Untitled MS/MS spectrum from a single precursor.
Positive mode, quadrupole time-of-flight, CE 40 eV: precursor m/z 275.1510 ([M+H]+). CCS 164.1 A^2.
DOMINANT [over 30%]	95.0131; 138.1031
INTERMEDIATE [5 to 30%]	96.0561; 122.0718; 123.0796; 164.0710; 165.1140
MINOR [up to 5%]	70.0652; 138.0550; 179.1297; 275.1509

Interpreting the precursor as [M+H]+ gives M = 275.1510 - 1.0073, i.e. 274.1437 Da.
Of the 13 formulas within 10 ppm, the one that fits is C14H18N4O2 (+2.7 ppm, RDBE 8).
Fragments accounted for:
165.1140 C8H13N4+, loss of C6H6O2
164.0710 C9H10NO2+, loss of C5H9N3
138.1031 C7H12N3+, loss of C7H7NO2
138.0550 C7H8NO2+, loss of C7H11N3
122.0718 C6H8N3+, loss of C8H11NO2
96.0561 C4H6N3+, loss of C10H13NO2
95.0131 C5H3O2+, loss of C9H16N4
So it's CC(C)c1nnc2n1CCN(C(=O)c1ccoc1)C2C, which fits C14H18N4O2.
